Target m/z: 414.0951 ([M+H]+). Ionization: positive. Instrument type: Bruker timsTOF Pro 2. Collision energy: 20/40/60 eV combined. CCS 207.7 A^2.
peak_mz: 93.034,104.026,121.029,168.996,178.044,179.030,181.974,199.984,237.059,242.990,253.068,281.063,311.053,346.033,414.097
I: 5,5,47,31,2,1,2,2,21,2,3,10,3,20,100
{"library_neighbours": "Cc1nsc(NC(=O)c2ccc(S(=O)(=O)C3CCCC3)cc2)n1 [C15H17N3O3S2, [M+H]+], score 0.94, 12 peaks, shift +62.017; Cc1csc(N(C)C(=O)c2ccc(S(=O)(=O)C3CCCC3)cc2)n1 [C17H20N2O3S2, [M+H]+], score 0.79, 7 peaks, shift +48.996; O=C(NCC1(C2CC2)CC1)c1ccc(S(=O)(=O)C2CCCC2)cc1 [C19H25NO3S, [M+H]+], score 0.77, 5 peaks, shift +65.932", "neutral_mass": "413.0868", "candidate_formulas": "C20H11N7O4 (+1.4 ppm), C20H19N3O3S2 (+2.5 ppm), C9H20Cl2F3N9S (-3.2 ppm), C18H10F3N7O2 (+7.3 ppm); 222 CHNOPSFCl formulas within 10 ppm", "formula": "C20H19N3O3S2", "fragments": "346.033 C15H12N3O3S2+; 237.059 C12H13O3S+; 168.996 C7H5O3S+", "smiles": "O=C(Nc1nc(-c2ccccc2)ns1)c1ccc(S(=O)(=O)C2CCCC2)cc1", "name": "4-(cyclopentanesulfonyl)-N-(3-phenyl-1,2,4-thiadiazol-5-yl)benzamide"}
